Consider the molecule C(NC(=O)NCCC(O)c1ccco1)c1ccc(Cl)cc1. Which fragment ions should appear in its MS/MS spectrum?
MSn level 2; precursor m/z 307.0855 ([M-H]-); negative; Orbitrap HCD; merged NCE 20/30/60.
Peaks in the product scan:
strong (>30%): 183.032 41.998 72.045 44.014 109.029 166.006
medium (5-30%): 195.032 138.011 135.995 166.050 307.083 67.019 55.019 140.071
